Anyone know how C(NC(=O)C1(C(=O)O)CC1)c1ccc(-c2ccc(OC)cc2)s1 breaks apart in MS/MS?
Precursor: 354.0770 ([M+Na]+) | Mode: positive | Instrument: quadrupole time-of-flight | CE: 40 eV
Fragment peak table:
    160.0360;4
    163.0202;2 = C9H7OS+
    188.0285;19 = C11H8OS+
    191.0152;3 = C10H7O2S+
    203.0525;100 = C12H11OS+
    205.0500;7
CCS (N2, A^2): 184.6
